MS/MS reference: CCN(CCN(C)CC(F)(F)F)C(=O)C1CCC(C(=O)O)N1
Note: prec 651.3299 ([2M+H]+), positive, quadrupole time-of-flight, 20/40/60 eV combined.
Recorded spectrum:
100.076 46 C5H10NO+
114.056 20 C5H8NO2+
167.116 3 C9H15N2O+
185.127 5 C7H16F3N2+
213.121 2 C8H16F3N2O+
326.169 100 C13H23F3N3O3+
CCS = 242.7
